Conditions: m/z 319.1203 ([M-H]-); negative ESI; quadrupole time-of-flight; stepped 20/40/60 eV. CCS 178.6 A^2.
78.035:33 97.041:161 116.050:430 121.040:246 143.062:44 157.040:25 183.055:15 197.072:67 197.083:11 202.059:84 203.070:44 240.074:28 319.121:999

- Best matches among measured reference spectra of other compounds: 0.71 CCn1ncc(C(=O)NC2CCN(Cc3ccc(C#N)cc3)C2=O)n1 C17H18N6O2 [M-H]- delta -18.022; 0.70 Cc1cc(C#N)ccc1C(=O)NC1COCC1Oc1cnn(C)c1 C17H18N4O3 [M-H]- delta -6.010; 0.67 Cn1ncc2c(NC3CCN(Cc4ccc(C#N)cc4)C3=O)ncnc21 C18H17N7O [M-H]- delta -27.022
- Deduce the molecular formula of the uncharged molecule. C18H16N4O2
- Fragmentation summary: 203.070 C10H9N3O2-; 197.072 C12H9N2O-; 121.040 C6H5N2O-; 116.050 C8H6N-; 97.041 C4H5N2O-
- Loss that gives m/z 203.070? C8H6N
- Candidate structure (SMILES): N#Cc1ccc(CN2CCC(NC(=O)c3ccncc3)C2=O)cc1
